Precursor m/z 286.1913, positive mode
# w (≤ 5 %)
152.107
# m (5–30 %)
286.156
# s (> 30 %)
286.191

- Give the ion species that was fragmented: [M+H-H2O]+
- Molecular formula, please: C17H25N3O2
- Give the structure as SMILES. Cn1nccc1C1OCCC1CN1CC2CC3CC2C1C3O
- Instrument: Orbitrap ID-X
- Energy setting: NCE 20
